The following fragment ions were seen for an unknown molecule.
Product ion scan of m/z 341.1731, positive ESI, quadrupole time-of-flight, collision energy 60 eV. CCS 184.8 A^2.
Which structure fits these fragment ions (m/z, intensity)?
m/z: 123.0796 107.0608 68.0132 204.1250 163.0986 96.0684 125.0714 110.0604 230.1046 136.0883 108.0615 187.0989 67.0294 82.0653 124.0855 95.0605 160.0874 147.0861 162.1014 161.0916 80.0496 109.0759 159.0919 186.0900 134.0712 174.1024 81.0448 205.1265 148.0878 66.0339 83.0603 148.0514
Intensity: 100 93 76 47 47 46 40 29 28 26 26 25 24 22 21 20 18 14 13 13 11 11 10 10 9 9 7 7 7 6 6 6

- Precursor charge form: [M+H]+
- Neutral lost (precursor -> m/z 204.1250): C7H7NO2
- Determine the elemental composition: C17H20N6O2
- DBE: 11
- Predicted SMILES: Cc1cc(C)nc(-n2nc(C)cc2NC(=O)c2cc(C(C)C)no2)n1
